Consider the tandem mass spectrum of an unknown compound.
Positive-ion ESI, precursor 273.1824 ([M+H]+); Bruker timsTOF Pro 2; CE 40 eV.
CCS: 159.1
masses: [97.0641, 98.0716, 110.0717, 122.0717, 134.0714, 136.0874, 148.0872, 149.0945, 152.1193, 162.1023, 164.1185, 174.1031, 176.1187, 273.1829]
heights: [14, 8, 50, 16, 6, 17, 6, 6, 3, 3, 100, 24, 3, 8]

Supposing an [M+H]+ ion, M works out to 273.1824 - 1.0073 = 272.1751 Da.
Formula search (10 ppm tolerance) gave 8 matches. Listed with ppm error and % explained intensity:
C14H20N6 +0.7 ppm, 100%
C11H21FN6O -3.5 ppm, 84%
C13H25ClN4 -6.1 ppm, 29%
C8H22F2N6O2 -7.7 ppm, 40%
C18H24O2 -9.2 ppm, 1%
Formula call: C14H20N6 | +0.7 ppm | RDBE 8
Interpretation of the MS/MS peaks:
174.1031 C10H12N3+, loss of C4H9N3
164.1185 C9H14N3+, loss of C5H7N3
136.0874 C7H10N3+, loss of C7H11N3
122.0717 C6H8N3+, loss of C8H13N3
110.0717 C5H8N3+, loss of C9H13N3
Substructures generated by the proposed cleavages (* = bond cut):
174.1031 *C1CCN(c2nccc(C)n2)CC1
110.0717 *C(*)Cc1nncn1C
Match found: C14H20N6 / Cc1ccnc(N2CCC(Cc3nncn3C)CC2)n1
